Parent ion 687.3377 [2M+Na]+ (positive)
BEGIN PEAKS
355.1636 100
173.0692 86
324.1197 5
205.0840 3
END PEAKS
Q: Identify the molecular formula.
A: C18H24N2O4
Q: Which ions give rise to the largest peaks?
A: 355.1636 C18H24N2NaO4+, 173.0692 C8H10N2NaO+
Q: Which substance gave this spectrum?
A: 2-[1-({[2-(methylcarbamoyl)phenyl]carbamoyl}methyl)cyclohexyl]acetic acid
Q: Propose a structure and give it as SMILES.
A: CNC(=O)c1ccccc1NC(=O)CC1(CC(=O)O)CCCCC1
Q: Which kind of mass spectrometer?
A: Bruker timsTOF Pro 2
Q: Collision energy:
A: 60 eV
Q: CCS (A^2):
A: 257.5
